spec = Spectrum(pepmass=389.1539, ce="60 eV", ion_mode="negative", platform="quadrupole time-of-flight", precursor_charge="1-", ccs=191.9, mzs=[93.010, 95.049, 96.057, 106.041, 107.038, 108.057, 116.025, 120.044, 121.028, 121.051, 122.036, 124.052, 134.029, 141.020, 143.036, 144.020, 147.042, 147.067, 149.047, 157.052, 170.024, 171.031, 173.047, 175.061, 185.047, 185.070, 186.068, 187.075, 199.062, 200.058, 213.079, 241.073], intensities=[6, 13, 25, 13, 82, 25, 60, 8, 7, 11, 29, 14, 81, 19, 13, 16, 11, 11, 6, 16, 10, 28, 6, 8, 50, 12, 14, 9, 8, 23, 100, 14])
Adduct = [M-H]-
Neutral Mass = 390.1616
Formula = C18H20F2N6O2
Smiles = COc1ccccc1NC(=O)c1c(C)n[nH]c1NCc1cnn(CC(F)F)c1
